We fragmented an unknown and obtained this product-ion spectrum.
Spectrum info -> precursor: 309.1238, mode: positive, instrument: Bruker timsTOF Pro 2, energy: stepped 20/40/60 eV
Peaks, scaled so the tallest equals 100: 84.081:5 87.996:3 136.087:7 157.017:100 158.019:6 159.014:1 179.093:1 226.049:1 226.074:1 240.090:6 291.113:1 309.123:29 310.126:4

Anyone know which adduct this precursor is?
[M+H]+
Elemental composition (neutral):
C13H17ClN6O
SMILES:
Cc1c(Cl)c(C(=O)N2CCCCC2c2nc[nH]n2)nn1C
